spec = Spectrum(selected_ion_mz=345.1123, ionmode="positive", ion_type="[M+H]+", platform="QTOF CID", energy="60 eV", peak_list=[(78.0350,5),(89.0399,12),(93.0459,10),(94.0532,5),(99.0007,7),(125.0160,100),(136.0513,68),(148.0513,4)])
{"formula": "C17H17ClN4O2", "precursor_ion": "C17H18ClN4O2+", "fragments": "136.0513 C6H6N3O+, 125.0160 C7H6Cl+, 89.0399 C7H5+", "smiles": "CN(Cc1ccc(Cl)cc1)C(=O)CCn1nc2ccccn2c1=O"}
